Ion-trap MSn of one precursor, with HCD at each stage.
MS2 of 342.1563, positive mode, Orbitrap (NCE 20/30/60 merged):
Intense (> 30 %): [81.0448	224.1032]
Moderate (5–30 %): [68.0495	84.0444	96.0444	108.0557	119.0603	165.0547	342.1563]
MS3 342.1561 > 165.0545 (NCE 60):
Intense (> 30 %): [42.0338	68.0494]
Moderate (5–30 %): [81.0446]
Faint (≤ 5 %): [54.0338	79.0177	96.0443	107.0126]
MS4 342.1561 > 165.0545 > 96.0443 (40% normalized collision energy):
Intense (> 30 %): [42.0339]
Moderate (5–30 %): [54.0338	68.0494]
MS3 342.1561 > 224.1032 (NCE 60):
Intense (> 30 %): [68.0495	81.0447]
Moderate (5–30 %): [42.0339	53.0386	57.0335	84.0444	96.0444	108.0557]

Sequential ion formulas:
C17H20N5O3+ -(C7H6N2)-> C10H14N3O3+
- Precursor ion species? [M+H]+
- Suggest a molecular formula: C17H19N5O3
- Putative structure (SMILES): c1cccc2c1ncn2CC(C)(NC(=O)Cn1cccn1)C(=O)OC
